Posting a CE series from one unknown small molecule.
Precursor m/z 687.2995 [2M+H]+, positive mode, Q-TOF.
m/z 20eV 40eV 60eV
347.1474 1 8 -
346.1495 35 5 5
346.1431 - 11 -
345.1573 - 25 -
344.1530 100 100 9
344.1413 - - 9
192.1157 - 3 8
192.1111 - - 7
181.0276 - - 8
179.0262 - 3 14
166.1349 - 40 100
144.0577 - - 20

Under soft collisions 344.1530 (C19H23ClN3O+) leads; under hard collisions 166.1349 (C9H16N3+) leads.
Major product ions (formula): 344.1530 C19H23ClN3O+; 179.0262 C10H8ClO+; 166.1349 C9H16N3+
Chemical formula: C19H22ClN3O
Predicted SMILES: C1C(Cc2cnn(C)c2)CCN1C(=O)C1CC1c1cccc(Cl)c1
